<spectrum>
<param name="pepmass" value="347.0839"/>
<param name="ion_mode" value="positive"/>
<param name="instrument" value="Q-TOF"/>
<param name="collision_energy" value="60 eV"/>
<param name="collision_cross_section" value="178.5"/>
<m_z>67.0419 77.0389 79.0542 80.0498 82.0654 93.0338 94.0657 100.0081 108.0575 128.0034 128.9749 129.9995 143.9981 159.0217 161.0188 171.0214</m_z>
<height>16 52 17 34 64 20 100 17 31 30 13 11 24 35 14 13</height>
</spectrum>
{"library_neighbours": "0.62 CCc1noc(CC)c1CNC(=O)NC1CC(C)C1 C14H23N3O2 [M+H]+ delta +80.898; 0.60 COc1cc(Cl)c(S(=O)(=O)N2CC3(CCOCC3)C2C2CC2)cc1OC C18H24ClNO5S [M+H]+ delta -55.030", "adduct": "[M+H]+", "formula": "C14H19ClN2O4S", "precursor_ion": "C14H20ClN2O4S+", "diagnostic_ions": "77.0389 = phenyl", "smiles": "c1(Cl)cc(OC)c(OC)cc1S(=O)(=O)N1CC2CNCC2C1"}
